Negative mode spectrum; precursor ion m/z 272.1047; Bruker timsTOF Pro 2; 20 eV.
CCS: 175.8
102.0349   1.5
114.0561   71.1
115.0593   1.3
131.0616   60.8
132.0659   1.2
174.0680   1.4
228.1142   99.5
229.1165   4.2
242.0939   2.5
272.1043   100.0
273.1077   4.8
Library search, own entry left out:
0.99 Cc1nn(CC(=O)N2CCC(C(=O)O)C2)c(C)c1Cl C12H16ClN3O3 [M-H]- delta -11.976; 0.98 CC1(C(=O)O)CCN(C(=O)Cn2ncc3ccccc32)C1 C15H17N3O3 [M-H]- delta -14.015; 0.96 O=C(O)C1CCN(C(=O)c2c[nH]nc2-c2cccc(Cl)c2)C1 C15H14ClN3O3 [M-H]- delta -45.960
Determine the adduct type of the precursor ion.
[M-H]-
Best-fit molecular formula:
C14H15N3O3
Parent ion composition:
C14H14N3O3-
Peak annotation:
228.1142 C13H14N3O-, 131.0616 C8H7N2-, 114.0561 C5H8NO2-
Resolved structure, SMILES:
C(=O)(O)C1CCN(C(=O)Cn2ncc3ccccc32)C1
